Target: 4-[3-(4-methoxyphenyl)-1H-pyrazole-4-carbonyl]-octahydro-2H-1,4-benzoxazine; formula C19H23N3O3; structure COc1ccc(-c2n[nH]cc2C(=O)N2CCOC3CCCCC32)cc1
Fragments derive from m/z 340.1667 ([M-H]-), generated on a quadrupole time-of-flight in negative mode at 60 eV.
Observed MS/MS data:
118.0291 0.69, 129.0344 0.62, 130.0423 0.91 C7H4N3-, 157.0408 0.03 C9H5N2O-, 157.0661 0.04, 158.0485 0.56 C9H6N2O-, 159.0567 0.05 C9H7N2O-, 171.0547 0.04 C10H7N2O-,
184.0270 0.06 C10H4N2O2-, 185.0356 1.00 C10H5N2O2-, 185.0715 0.05 C11H9N2O-, 325.1407 0.07 C18H19N3O3-
Ion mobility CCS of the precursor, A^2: 185.4
